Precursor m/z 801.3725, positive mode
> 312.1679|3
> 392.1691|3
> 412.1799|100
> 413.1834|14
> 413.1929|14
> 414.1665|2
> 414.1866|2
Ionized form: [2M+Na]+
Molecular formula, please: C18H26F3N3O3
Instrument: Bruker timsTOF Pro 2
Collision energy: 60 eV
Collision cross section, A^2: 266.9
